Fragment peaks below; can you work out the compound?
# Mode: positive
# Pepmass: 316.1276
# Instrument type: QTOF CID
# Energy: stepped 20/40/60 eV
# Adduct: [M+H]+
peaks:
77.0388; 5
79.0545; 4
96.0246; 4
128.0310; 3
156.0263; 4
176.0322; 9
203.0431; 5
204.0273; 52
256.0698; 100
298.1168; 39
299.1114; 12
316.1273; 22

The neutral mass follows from [M+H]+ as 316.1276 - 1.0073 = 315.1203 Da.
Accurate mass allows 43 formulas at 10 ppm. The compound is C14H16F3N3O2 (+2.7 ppm, 7 rings plus double bonds).
What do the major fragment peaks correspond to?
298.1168 C14H15F3N3O+, loss of water (H2O)
256.0698 C11H9F3N3O+, loss of C3H8O
204.0273 C8H5F3NO2+, loss of C6H12N2
203.0431 C8H6F3N2O+, loss of C6H11NO
176.0322 C7H5F3NO+, loss of C7H12N2O
128.0310 C6H4F2N+, loss of C8H13FN2O2
79.0545 C6H7+, loss of C8H10F3N3O2
77.0388 C6H5+, loss of C8H12F3N3O2
Parts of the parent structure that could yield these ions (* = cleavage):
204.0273 *C(=O)c1cccn(CC(F)(F)F)c1=O
176.0322 *c1cccn(CC(F)(F)F)c1=O
Conclusion: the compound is c1ccn(CC(F)(F)F)c(=O)c1C(=O)N1CC2CCC2(N)C1, formula C14H16F3N3O2.
